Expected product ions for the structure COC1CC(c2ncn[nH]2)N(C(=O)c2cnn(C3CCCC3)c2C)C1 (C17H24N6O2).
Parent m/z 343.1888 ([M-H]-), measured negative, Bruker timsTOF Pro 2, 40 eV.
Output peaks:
S, > 30 %:
106.042 [C5H4N3-] 108.057 [C5H6N3-] 118.040 [C6H4N3-] 135.068 [C6H7N4-] 167.094 [C7H11N4O-]
M, 5–30 %:
123.043 136.064 149.109 [C9H13N2-] 150.067 [C7H8N3O-] 174.102 [C10H12N3-] 192.114 [C10H14N3O-] 202.099 [C11H12N3O-] 311.163 [C16H19N6O-]
W, ≤ 5 %:
94.041 [C4H4N3-] 107.051 138.069 [C6H8N3O-] 343.186 [C17H23N6O2-]
Collision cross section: 183.6
